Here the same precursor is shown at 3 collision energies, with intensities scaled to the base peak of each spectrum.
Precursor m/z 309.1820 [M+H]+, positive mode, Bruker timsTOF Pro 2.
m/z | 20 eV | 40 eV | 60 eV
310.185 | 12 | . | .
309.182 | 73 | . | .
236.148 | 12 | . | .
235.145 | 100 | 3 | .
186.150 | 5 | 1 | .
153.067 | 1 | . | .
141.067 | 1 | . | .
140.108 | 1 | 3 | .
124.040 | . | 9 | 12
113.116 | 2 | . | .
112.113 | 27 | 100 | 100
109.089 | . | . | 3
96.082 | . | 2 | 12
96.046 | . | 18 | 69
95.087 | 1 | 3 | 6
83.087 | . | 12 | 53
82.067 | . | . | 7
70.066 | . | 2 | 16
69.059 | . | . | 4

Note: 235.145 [C13H19N2O2+] is the top peak at low CE, replaced by 112.113 [C7H14N+] once the energy is high.
FRAGMENTS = 235.145 C13H19N2O2+; 124.040 C6H6NO2+; 112.113 C7H14N+; 96.082 C6H10N+; 96.046 C5H6NO+; 83.087 C6H11+; 70.066 C4H8N+
FORMULA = C16H24N2O4
SMILES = CCOC(=O)C1(C(C)C)CCN(C(=O)Cc2cc(C)on2)C1
